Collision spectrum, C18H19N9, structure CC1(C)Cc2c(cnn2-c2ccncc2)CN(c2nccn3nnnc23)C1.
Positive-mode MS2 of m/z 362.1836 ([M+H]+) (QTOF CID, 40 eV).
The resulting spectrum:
(172.0873, 100) C10H10N3+, (131.0609, 52), (173.0947, 47) C10H11N3+, (158.0717, 43) C9H8N3+, (334.1780, 31), (214.1326, 25) C13H16N3+, (95.0607, 23) C5H7N2+, (145.0761, 14) C9H9N2+.
